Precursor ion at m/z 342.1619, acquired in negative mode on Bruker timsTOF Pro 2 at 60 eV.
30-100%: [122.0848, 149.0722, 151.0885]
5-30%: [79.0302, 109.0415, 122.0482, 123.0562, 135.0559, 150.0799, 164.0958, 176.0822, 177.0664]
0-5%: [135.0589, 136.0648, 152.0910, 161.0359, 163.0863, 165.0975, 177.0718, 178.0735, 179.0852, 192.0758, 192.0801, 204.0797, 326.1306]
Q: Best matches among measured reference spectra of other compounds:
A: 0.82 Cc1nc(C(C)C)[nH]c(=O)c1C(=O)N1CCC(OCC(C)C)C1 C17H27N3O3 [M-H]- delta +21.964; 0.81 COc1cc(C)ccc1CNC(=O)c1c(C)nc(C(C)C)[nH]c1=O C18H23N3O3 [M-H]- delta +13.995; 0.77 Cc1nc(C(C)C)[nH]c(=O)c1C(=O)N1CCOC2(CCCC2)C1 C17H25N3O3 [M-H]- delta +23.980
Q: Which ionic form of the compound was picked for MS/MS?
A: [M-H]-
Q: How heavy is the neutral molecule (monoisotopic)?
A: 343.1696
Q: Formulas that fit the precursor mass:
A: C19H22FN3O2 (-1.2 ppm), C15H31Cl2NO3 (+3.1 ppm), C13H27ClFN3O4 (+5.1 ppm), C15H28ClF2NO3 (-9.9 ppm); 43 CHNOPSFCl formulas within 10 ppm
Q: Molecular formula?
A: C19H22FN3O2
Q: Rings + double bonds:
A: 10
Q: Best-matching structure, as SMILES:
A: Cc1nc(C(C)C)[nH]c(=O)c1C(=O)N1CCC(c2ccc(F)cc2)C1
Q: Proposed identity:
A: 5-[3-(4-fluorophenyl)pyrrolidine-1-carbonyl]-6-methyl-2-(propan-2-yl)-3,4-dihydropyrimidin-4-one
